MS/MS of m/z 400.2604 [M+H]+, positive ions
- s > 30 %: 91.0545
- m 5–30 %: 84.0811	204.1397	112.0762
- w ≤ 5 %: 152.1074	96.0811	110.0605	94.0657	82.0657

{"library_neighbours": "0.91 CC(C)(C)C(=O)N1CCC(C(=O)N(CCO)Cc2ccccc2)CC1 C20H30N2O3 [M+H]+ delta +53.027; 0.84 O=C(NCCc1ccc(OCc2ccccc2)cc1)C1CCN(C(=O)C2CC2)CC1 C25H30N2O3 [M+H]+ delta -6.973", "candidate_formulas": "C20H34FN3O4 (-0.5 ppm), C23H33N3O3 (+2.3 ppm), C23H33F4N (-4.5 ppm), C12H33N9O6 (-5.7 ppm); 45 CHNOPSFCl formulas within 10 ppm", "formula": "C23H33N3O3", "diagnostic_ions": "91.0545 = benzyl/tropylium, 84.0811 = tetrahydropyridinium (piperidine type)", "name": "N-[1-benzyl-4-(hydroxymethyl)piperidin-3-yl]-1-cyclopropanecarbonylpiperidine-3-carboxamide", "smiles": "O=C(NC1CN(Cc2ccccc2)CCC1CO)C1CCCN(C(=O)C2CC2)C1", "instrument": "Bruker timsTOF Pro 2", "collision_energy": "60 eV", "ccs": "198.8"}
